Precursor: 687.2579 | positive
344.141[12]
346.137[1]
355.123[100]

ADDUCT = [2M+Na]+
FORMULA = C18H18F2N2O2
PRECURSOR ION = C36H36F4N4NaO4+
INSTRUMENT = Bruker timsTOF Pro 2
COLLISION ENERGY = 20 eV
CCS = 255.7
